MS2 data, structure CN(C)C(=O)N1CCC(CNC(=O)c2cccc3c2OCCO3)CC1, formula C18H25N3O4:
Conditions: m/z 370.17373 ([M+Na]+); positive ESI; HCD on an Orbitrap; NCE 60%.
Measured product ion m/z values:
70.06472  944 <C4H8N+>, 84.04392  325 <C4H6NO+>, 125.07043  999 <C6H9N2O+>
